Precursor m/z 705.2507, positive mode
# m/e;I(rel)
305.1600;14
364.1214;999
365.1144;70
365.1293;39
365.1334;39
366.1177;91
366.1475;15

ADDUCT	[2M+Na]+
FORMULA	C17H19N5OS
FRAGMENTS	364.1214 C17H19N5NaOS+
RDBE	11
INSTRUMENT	Bruker timsTOF Pro 2
COLLISION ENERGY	20 eV
CCS	269.6
